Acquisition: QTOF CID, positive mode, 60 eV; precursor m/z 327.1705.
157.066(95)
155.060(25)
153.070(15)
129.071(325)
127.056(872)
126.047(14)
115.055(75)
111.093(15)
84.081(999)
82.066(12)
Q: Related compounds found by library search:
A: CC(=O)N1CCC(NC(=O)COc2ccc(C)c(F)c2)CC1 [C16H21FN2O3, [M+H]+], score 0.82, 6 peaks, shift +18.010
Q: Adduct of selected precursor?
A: [M+H]+
Q: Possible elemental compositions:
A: C19H22N2O3 (+0.6 ppm), C11H26N4O5S (+2.6 ppm), C9H23FN8O2S (-5.1 ppm); 41 CHNOPSFCl formulas within 10 ppm
Q: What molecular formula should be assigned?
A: C19H22N2O3
Q: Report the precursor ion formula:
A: C19H23N2O3+
Q: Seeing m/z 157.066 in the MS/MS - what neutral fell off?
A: C8H14N2O2
Q: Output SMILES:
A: O=C(CCOc1ccc2ccccc2c1)NC1CCCCNC1=O
